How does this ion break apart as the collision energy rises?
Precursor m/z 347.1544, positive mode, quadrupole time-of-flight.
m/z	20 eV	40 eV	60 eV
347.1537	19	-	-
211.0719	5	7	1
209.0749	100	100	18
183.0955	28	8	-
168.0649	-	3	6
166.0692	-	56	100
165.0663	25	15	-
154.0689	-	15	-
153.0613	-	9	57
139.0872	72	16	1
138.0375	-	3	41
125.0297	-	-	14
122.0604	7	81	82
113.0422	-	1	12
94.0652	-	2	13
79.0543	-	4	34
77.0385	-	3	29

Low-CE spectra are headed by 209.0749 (C10H13N2OS+); high-CE spectra are headed by 166.0692 (C9H12NS+).
Question: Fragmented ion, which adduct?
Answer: [M+H]+
Question: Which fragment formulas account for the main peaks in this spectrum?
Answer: 209.0749 C10H13N2OS+; 183.0955 C9H15N2S+; 166.0692 C9H12NS+; 165.0663 C8H9N2O2+; 154.0689 C8H12NS+; 153.0613 C8H11NS+; 139.0872 C7H11N2O+; 138.0375 C7H8NS+
Question: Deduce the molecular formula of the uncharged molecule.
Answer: C17H22N4O2S
Question: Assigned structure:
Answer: COc1cccc(CNC(=O)NCCc2nc3c(s2)CCCC3)n1
